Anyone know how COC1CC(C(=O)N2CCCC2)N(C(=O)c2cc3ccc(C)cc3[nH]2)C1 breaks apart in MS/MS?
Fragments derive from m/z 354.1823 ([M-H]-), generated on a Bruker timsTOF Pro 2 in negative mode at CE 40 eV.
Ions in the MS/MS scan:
Small peaks, ≤ 5 %: m/z 354.1827 [C20H24N3O3-] 198.0921 [C13H12NO-] 195.0923 [C13H11N2-] 182.0610 [C12H8NO-] 158.0582 94.0290 [C5H4NO-]
Mid-size peaks, 5–30 %: m/z 283.1095 [C16H15N2O3-] 250.0781 250.0744 [C15H10N2O2-] 227.1171 [C14H15N2O-] 207.0923 [C14H11N2-] 197.0702 [C12H9N2O-] 183.0582 173.0695 129.0591 [C9H7N-]
Big peaks, > 30 %: m/z 322.1553 [C19H20N3O2-] 251.0823 [C15H11N2O2-] 225.0666 [C13H9N2O2-] 223.0866 [C14H11N2O-] 130.0665 [C9H8N-]
Collision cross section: 189.9
